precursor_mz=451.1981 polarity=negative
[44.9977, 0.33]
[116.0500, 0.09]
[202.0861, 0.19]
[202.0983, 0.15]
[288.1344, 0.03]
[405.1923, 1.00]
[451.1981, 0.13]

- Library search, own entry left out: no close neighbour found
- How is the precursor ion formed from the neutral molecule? [M+HCOO]-
- Formulas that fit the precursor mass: C17H27N8O2P (+1.1 ppm), C23H26N4O3 (-1.5 ppm), C20H32F2O4S (+2.4 ppm), C12H31FN6O6S (-2.7 ppm), C23H29ClF2N2 (+2.9 ppm); 50 CHNOPSFCl formulas within 5 ppm
- Based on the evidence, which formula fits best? C23H26N4O3
- Main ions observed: 405.1923 C23H25N4O3-; 202.0983 C11H12N3O-; 202.0861 C12H12NO2-
- Functional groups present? lactam, urea, benzene ring, indole
- Tentative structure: CCOc1ccc(N2CC(NC(=O)NCCn3ccc4ccccc43)CC2=O)cc1
- Instrument: Orbitrap ID-X
- Collision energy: NCE 15
